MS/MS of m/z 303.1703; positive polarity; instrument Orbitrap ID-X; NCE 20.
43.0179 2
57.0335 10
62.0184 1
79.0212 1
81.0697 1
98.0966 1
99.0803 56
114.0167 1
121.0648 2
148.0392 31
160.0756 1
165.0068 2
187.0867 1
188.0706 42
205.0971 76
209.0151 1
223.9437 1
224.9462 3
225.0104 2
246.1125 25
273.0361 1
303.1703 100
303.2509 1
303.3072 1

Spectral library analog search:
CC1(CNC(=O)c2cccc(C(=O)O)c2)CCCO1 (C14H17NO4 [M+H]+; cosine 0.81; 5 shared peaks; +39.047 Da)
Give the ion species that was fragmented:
[M+H]+
Which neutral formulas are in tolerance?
C17H22N2O3 (-0.1 ppm), C15H24F2N2S (+0.7 ppm), C11H23N6O2P (+3.4 ppm), C14H23FN2O4 (-3.8 ppm); 12 CHNOPSFCl formulas within 5 ppm
Based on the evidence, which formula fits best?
C17H22N2O3
Precursor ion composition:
C17H23N2O3+
Determine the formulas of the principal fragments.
246.1125 C14H16NO3+; 205.0971 C11H13N2O2+; 188.0706 C11H10NO2+; 148.0392 C8H6NO2+; 99.0803 C6H11O+
How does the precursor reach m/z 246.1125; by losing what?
C3H7N
What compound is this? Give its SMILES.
CC1(NC(=O)c2ccc(C(=O)NC3CC3)cc2)CCCOC1
